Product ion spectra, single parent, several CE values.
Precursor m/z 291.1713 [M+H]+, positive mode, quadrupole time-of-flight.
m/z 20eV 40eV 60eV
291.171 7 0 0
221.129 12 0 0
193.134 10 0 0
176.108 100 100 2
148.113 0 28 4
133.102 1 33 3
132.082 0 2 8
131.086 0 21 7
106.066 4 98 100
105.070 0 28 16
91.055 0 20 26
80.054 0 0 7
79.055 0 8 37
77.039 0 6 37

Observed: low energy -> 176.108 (C11H14NO+) base peak; high energy -> 106.066 (C7H8N+) base peak.
fragments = 221.129 C12H17N2O2+, 193.134 C11H17N2O+, 176.108 C11H14NO+, 148.113 C10H14N+, 106.066 C7H8N+, 91.055 C7H7+, 79.055 C6H7+, 77.039 C6H5+
formula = C16H22N2O3
smiles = c1(CNC(=O)C2CCOC2)cccc(NC(=O)C(C)C)c1
name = N-{[3-(2-methylpropanamido)phenyl]methyl}oxolane-3-carboxamide
